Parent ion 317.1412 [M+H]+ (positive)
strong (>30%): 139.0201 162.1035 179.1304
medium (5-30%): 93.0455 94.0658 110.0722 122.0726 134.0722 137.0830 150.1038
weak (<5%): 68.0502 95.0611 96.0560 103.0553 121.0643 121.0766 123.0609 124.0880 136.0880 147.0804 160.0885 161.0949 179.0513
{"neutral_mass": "316.1336", "formula": "C16H17FN4O2", "smiles": "O=C(NCc1nnc(C2CC2)n1C1CC1)c1c(O)cccc1F", "name": "N-[(4,5-dicyclopropyl-4H-1,2,4-triazol-3-yl)methyl]-2-fluoro-6-hydroxybenzamide", "instrument": "Bruker timsTOF Pro 2", "collision_energy": "40 eV", "ccs": "174.1"}
